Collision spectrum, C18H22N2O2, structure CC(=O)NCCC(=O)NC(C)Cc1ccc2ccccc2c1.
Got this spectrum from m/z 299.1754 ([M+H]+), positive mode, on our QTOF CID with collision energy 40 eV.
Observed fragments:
> '256.170': 0.03
> '160.112': 0.02
> '145.102': 1.00
> '143.086': 0.17 = C11H11+
> '133.065': 0.12
> '130.078': 0.34
> '129.070': 0.08 = C10H9+
> '128.063': 0.05 = C10H8+
> '119.050': 0.16
> '117.070': 0.32
> '115.054': 0.04
> '112.076': 0.15 = C6H10NO+
> '110.060': 0.10 = C6H8NO+
> '105.070': 0.47
> '103.055': 0.04
> '91.055': 0.16 = C7H7+
> '84.081': 0.10 = C5H10N+
> '70.065': 0.13 = C4H8N+
> '67.054': 0.12
